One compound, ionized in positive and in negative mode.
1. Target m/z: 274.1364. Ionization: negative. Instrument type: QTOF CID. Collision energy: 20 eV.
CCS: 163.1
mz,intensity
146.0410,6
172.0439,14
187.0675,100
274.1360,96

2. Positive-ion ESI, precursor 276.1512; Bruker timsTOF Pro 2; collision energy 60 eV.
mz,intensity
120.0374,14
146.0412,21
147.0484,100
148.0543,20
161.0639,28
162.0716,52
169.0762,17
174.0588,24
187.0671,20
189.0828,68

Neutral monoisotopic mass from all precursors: 275.1437 from 274.1364 as [M-H]-, 275.1439 from 276.1512 as [M+H]+.
FORMULA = C15H18FN3O
FRAGMENTS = from the [M+H]+ precursor, 189.0828 C11H10FN2+; 187.0671 C11H8FN2+; 174.0588 C10H7FN2+; 147.0484 C9H6FN+; 146.0412 C9H5FN+
NAME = N-ethyl-2-[(7-fluoroquinolin-4-yl)amino]-N-methylpropanamide
SMILES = CCN(C)C(=O)C(C)Nc1ccnc2cc(F)ccc12
